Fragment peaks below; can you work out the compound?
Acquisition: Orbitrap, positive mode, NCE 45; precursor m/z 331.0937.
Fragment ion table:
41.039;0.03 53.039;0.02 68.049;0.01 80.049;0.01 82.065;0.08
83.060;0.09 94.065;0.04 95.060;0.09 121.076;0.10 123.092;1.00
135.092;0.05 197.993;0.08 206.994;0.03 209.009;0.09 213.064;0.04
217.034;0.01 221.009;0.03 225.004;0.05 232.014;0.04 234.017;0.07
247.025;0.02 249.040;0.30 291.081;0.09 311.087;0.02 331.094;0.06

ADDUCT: [M+H]+
FORMULA: C14H14ClF3N4
SMILES: Cc1nccn1CC1CN(c2ncc(C(F)(F)F)cc2Cl)C1
